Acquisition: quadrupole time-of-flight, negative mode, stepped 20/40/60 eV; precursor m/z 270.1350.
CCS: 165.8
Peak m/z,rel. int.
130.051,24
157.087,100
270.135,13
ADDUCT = [M-H]-
CANDIDATE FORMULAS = C9H17F4N5 (+1.0 ppm), C13H21NO5 (+1.1 ppm), C11H23F2NO2S (+1.9 ppm), C14H25NS2 (-2.1 ppm), C14H22FNOS (+6.1 ppm); 12 CHNOPSFCl formulas within 10 ppm
FORMULA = C13H21NO5
FRAGMENTS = 157.087 C8H13O3-, 130.051 C5H8NO3-
GROUPS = carboxylic acid; amide; morpholine
SMILES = CC1CCC(CCC(=O)N2CCOCC2C(=O)O)O1
